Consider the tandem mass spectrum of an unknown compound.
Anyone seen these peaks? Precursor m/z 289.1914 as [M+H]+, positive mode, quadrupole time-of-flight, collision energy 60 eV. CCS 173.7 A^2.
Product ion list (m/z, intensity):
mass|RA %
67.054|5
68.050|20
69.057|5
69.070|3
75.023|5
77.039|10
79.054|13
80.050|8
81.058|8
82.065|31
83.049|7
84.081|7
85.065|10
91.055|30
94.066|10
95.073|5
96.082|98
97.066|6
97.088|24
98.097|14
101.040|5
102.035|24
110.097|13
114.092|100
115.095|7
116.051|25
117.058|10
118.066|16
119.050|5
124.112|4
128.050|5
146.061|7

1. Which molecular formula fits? C17H24N2O2
2. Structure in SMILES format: CCOCC1CCN(CCOc2cccc(C#N)c2)CC1
